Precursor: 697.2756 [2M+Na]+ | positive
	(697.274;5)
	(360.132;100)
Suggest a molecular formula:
C19H19N3O3
Which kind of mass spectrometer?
Bruker timsTOF Pro 2
Energy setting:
20 eV
Collision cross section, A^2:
259.4
